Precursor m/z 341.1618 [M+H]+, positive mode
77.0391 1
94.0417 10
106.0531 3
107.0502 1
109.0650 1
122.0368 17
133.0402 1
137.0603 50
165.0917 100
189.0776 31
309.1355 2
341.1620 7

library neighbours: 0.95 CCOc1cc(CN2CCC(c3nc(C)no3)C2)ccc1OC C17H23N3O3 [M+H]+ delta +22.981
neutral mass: 340.1535
candidate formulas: C18H20N4O3 (+2.9 ppm), C9H25N8O2PS (-4.0 ppm), C14H26ClFN2O4 (-5.8 ppm), C11H17FN10O2 (+7.4 ppm); 48 CHNOPSFCl formulas within 10 ppm
formula: C18H20N4O3
precursor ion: C18H21N4O3+
fragments: 189.0776 C9H9N4O+; 165.0917 C10H13O2+; 137.0603 C8H9O2+
smiles: CCOc1cc(CNc2cc(-c3nc(C)no3)ccn2)ccc1OC
instrument: Bruker timsTOF Pro 2
collision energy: 20/40/60 eV combined
ccs: 187.3
